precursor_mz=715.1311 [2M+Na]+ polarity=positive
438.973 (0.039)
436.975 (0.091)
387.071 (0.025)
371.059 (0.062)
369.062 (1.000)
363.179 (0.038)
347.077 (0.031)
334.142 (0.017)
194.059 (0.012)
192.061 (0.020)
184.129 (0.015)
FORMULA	C13H13F3N4O2S
SMILES	COC1(C(F)(F)F)CN(C(=O)c2csc(-c3cnn(C)c3)n2)C1
INSTRUMENT	Bruker timsTOF Pro 2
COLLISION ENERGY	60 eV
CCS	251.8
